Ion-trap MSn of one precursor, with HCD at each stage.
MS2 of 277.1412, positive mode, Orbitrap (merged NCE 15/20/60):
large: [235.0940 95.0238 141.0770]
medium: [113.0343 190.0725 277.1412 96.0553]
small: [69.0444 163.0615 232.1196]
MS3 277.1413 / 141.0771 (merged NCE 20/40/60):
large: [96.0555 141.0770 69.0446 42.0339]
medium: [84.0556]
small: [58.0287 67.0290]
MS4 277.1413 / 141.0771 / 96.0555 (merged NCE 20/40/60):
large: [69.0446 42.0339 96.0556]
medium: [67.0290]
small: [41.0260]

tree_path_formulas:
C12H17N6O2+, minus C7H8N2O gives C5H9N4O+, minus CH3NO gives C4H6N3+
- Adduct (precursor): [M+H]+
- What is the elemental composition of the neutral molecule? C12H16N6O2
- Putative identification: N-[1-(carbamoylmethyl)-1H-pyrazol-4-yl]-1-(propan-2-yl)-1H-pyrazole-5-carboxamide
- Structure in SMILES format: C(C(N)=O)n1cc(NC(=O)c2ccnn2C(C)C)cn1
